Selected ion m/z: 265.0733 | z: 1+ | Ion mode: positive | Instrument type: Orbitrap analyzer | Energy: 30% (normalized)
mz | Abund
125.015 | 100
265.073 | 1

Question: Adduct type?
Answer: [M+H]+
Question: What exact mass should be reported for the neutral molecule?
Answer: 264.0666
Question: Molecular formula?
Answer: C13H13ClN2O2
Question: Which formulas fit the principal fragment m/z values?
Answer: 125.015 C7H6Cl+
Question: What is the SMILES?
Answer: Cc1nn(Cc2ccccc2Cl)c(C)c1C(=O)O
